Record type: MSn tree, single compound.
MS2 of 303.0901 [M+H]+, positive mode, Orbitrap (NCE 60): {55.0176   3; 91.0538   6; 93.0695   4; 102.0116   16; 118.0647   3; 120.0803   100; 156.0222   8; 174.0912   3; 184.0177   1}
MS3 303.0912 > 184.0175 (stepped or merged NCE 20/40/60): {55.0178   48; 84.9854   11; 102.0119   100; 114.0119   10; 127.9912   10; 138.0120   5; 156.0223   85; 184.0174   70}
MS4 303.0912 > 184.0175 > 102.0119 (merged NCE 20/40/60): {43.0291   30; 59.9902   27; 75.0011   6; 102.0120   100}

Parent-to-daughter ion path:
C14H15N4O2S+ -(C8H9N)-> C6H6N3O2S+ -(C4H2O2)-> C2H4N3S+
1. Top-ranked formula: C14H14N4O2S
2. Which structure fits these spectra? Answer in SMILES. s1cnnc1NC(=O)C1CC(=O)N(c2ccc(C)cc2)C1
